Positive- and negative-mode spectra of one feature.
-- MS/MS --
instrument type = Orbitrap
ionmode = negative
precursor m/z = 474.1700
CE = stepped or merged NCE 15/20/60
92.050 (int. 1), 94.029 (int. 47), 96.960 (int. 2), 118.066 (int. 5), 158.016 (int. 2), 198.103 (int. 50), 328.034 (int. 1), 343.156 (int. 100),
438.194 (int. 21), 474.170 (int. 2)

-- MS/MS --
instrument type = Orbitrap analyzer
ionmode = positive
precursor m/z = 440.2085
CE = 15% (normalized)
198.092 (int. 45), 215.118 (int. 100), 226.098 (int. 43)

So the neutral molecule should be 439.2006 from 474.1700 as [M+Cl]-, 439.2012 from 440.2085 as [M+H]+.
1. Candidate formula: C26H25N5O2
2. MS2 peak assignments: from the [M+H]+ precursor, 226.098 C13H12N3O+; 215.118 C13H15N2O+; 198.092 C13H12NO+
3. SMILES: O=C(Nc1cc(C2CC2)nn1-c1ccccc1)NC(Cn1ccccc1=O)c1ccccc1
